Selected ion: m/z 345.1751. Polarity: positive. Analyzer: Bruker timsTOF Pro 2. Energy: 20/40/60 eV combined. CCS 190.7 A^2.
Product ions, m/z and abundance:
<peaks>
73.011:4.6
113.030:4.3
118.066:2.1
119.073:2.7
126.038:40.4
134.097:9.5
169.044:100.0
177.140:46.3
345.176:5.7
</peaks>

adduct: [M+H]+
formula: C18H24N4OS
smiles: Cc1cnc(CCNC(=O)N2CCN(c3ccccc3C)CC2)s1
name: N-[2-(5-methyl-1,3-thiazol-2-yl)ethyl]-4-(2-methylphenyl)piperazine-1-carboxamide
